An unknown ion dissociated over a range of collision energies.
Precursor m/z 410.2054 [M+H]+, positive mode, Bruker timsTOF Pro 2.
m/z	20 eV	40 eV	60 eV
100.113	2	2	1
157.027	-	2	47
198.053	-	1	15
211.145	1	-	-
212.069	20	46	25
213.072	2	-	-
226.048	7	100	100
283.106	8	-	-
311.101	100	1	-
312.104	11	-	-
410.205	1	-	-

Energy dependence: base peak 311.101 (C15H14F3N2O2+) at low CE -> 226.048 (C11H7F3NO+) at high CE.
Fragments: 311.101 C15H14F3N2O2+, 226.048 C11H7F3NO+, 198.053 C10H7F3N+
Formula: C21H26F3N3O2
Smiles: C1CCCCCN1C(=O)CN(CC)C(=O)c1cc2cc(C(F)(F)F)ccc2n1C
